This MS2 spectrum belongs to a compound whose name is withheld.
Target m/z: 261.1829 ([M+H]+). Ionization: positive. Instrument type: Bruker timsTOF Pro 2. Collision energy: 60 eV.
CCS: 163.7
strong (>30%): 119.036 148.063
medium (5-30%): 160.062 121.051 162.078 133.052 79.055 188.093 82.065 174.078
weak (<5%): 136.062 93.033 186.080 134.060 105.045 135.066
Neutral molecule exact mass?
260.1749
Precursor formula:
C13H21N6+
Peak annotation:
160.062 C7H6N5+, 148.063 C6H6N5+, 119.036 C5H3N4+
What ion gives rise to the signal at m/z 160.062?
C7H6N5+
Q: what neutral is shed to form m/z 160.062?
C6H15N
Deduce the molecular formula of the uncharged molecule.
C13H20N6
Please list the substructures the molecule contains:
tertiary amine; piperidine; pyrazole; pyrimidine
Resolved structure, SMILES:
CN(C)CC1CCN(c2ncnc3[nH]ncc23)CC1
